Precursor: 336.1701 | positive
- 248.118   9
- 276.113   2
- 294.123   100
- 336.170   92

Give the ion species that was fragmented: [M+H]+
What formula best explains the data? C20H21N3O2
Give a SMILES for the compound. Cc1ccc2nc(NCC(=O)OC(C)C)nc(-c3ccccc3)c2c1
Which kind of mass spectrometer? Orbitrap ID-X
Which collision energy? 20% (normalized)
